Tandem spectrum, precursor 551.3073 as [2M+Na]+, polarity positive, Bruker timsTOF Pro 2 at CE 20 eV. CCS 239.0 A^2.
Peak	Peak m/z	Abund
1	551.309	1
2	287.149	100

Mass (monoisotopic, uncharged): 264.1586. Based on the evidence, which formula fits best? C13H20N4O2. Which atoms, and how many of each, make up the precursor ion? C26H40N8NaO4+. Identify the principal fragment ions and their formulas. 287.149 C13H20N4NaO2+.
